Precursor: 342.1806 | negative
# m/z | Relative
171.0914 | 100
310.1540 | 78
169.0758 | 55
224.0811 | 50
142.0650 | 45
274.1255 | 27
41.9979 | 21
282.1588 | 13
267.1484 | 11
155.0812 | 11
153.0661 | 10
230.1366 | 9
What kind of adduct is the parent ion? [M-H]-
Formula: C19H25N3O3
Which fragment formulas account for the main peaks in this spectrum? 310.1540 C18H20N3O2-; 282.1588 C17H20N3O-; 267.1484 C17H19N2O-; 224.0811 C13H10N3O-; 171.0914 C11H11N2-; 169.0758 C11H9N2-; 142.0650 C10H8N-; 41.9979 CNO-
Diagnostic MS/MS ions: 41.9979 = cyanate
What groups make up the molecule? ester, methoxy, urea, benzene ring, indole
Translate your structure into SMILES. COC(=O)C(CC(C)C)NC(=O)N1CCc2c([nH]c3ccccc23)C1
Instrument: Orbitrap ID-X
Which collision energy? 30% (normalized)
